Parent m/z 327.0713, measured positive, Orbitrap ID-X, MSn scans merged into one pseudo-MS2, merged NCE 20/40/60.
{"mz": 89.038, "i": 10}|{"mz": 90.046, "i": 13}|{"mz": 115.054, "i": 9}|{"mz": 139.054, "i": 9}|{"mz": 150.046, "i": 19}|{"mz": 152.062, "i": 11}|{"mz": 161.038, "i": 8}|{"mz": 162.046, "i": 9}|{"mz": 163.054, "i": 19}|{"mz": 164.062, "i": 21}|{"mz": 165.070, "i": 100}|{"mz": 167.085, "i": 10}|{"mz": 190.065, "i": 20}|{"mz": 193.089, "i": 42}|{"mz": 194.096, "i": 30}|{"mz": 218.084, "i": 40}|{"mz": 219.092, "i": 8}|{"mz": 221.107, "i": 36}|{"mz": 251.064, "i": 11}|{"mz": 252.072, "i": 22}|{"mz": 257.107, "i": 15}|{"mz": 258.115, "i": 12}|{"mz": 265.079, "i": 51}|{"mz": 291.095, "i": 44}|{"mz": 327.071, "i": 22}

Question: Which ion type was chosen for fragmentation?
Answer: [M+H]+
Question: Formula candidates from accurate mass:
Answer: C18H15ClN2S (-1.3 ppm), C15H18O4S2 (-1.9 ppm), C10H18F4O3S2 (+2.1 ppm), C11H11F5N4S (+4.8 ppm); 45 CHNOPSFCl formulas within 5 ppm
Question: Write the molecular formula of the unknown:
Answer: C18H15ClN2S
Question: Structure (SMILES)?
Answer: ClC1CSc2nc(-c3ccccc3)c(-c3ccccc3)n2C1
